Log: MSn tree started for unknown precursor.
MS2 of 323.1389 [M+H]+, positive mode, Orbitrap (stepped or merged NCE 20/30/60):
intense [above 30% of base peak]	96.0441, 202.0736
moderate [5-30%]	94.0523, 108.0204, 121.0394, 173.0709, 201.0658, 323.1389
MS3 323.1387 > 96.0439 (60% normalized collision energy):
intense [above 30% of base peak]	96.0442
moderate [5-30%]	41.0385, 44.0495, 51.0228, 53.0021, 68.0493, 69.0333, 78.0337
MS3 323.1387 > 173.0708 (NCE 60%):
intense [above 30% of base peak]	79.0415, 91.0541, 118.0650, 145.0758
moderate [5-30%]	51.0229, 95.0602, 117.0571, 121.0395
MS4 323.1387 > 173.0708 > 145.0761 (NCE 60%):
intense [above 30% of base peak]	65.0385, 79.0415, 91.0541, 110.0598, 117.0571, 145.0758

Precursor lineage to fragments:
C19H19N2O3+ -(C14H13NO2)-> C5H6NO+
C19H19N2O3+ -(C9H10O2)-> C10H9N2O+ -(CO)-> C9H9N2+
1. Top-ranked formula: C19H18N2O3
2. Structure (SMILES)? Cc1ccc(C)c(OCc2ccc(C(=O)Nc3ccncc3)o2)c1
3. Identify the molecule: 5-[(2,5-dimethylphenoxy)methyl]-N-(4-pyridinyl)-2-furamide
